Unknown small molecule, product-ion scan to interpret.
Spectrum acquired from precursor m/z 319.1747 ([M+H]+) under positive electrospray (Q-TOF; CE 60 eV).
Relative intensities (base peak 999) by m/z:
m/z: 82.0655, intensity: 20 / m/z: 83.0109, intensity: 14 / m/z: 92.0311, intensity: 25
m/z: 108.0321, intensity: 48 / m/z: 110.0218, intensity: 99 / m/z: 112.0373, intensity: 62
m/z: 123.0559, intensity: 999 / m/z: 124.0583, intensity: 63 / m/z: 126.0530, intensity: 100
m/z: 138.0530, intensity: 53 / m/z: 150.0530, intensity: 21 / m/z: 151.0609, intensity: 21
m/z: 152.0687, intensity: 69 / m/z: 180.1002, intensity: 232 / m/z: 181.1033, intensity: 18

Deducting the [M+H]+ adduct from the precursor gives 319.1747 - 1.0073 = 318.1674 Da.
Taking C14H21F3N4O from the 27 candidates at 10 ppm (+2.1 ppm error, RDBE 5).
MS2 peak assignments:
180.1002 C8H13F3N+, loss of C6H9N3O
152.0687 C6H9F3N+, loss of C8H13N3O
138.0530 C5H7F3N+, loss of C9H15N3O
126.0530 C4H7F3N+, loss of C10H15N3O
123.0559 C6H7N2O+, loss of C8H15F3N2
112.0373 C3H5F3N+, loss of C11H17N3O
110.0218 C3H3F3N+, loss of C11H19N3O
108.0321 C5H4N2O+, loss of C9H18F3N2
Annotation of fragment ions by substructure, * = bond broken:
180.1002 *CC1CCN(CC(F)(F)F)CC1
152.0687 *CCN(CC*)CC(F)(F)F
123.0559 *C(=O)c1cc(CC)n[nH]1
108.0321 *Cc1cc(C(*)=O)[nH]n1
What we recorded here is 3-ethyl-N-{[1-(2,2,2-trifluoroethyl)piperidin-4-yl]methyl}-1H-pyrazole-5-carboxamide, with formula C14H21F3N4O and SMILES C(N1CCC(CNC(=O)c2cc(CC)n[nH]2)CC1)C(F)(F)F.
